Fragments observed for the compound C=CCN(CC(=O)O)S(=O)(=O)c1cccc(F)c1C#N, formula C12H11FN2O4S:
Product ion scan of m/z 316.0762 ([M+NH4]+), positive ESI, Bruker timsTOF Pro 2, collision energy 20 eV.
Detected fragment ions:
# dominant (>30%)
253.0445, 299.0504
# intermediate (5-30%)
213.0132
# minor (<5%)
115.0638, 241.0079, 281.0387
